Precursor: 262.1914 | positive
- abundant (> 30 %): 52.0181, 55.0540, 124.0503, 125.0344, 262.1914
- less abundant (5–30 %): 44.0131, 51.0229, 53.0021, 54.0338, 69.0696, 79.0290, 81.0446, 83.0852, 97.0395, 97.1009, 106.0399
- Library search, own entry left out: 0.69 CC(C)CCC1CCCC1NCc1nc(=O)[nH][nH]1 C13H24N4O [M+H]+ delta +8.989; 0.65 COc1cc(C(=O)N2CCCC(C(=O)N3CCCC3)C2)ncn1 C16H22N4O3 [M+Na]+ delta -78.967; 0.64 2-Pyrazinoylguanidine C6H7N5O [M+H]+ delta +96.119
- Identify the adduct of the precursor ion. [M+H]+
- MONOISOTOPIC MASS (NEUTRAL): 261.1841
- Possible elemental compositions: C15H23N3O (0.0 ppm), C12H24FN3O2 (-4.3 ppm)
- Which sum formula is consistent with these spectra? C15H23N3O
- Key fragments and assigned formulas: 124.0503 C5H6N3O+, 83.0852 C6H11+, 79.0290 C4H3N2+, 55.0540 C4H7+, 52.0181 C3H2N+
- Candidate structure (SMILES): CC(CCC1CCCCC1)NC(=O)c1cccnn1
- Instrument: Orbitrap ID-X, MSn scans merged into one pseudo-MS2
- Collision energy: NCE 15/20/30/40/60 merged
